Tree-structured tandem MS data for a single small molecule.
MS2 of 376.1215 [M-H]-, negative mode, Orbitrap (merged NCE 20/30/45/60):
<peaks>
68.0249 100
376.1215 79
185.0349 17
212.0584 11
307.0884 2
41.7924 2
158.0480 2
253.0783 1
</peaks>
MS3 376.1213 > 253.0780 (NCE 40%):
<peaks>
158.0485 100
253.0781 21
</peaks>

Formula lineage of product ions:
C20H15FN5O2- -(C5H5N3O)-> C15H10FN2O-
Formula: C20H16FN5O2
Smiles: O=C(CCn1ccnn1)Nc1ccc(Oc2ccc(F)cc2)c2ccncc12
